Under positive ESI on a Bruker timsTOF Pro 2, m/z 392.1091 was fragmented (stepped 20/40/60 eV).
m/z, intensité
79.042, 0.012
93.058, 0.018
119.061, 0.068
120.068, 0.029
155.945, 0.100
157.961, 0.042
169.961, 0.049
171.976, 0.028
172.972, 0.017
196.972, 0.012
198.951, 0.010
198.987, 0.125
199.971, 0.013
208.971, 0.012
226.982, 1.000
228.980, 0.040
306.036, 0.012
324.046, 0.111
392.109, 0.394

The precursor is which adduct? [M+H]+
Anyone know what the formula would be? C17H22BrN5O
Structure, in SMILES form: O=C(Nc1cnn(C2CCCC2)c1C)c1cc(Br)cnc1N(C)C
What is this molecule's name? 5-bromo-N-(1-cyclopentyl-5-methyl-1H-pyrazol-4-yl)-2-(dimethylamino)pyridine-3-carboxamide
